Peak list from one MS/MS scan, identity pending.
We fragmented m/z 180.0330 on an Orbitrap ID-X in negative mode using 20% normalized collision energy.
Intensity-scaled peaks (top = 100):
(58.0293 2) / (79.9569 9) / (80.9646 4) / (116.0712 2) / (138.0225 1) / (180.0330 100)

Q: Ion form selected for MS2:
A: [M-H]-
Q: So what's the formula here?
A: C5H11NO4S
Q: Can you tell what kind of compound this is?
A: Organic sulfonic acids and derivatives / Organosulfonic acids and derivatives
Q: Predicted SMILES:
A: CC(=O)NCCCS(=O)(=O)O
Q: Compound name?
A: Acamprosate
